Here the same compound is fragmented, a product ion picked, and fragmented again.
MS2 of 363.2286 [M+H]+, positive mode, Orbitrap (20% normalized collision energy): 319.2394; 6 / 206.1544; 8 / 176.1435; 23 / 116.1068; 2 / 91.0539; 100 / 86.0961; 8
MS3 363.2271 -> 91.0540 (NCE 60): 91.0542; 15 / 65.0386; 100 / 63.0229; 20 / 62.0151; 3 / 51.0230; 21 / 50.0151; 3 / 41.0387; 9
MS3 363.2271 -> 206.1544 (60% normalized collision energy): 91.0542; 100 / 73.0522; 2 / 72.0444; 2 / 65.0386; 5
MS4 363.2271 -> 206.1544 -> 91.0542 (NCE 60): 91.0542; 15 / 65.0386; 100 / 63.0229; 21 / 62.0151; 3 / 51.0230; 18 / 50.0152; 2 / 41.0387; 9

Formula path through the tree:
C20H31N2O4+ -(C13H24N2O4)-> C7H7+
C20H31N2O4+ -(C7H11NO3)-> C13H20NO+ -(C6H13NO)-> C7H7+
Molecular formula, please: C20H30N2O4. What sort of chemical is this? Benzenoids / Benzene and substituted derivatives. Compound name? calpeptin. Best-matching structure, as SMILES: N(C(=O)OCc1ccccc1)C(CC(C)C)C(=O)NC(C=O)CCCC.
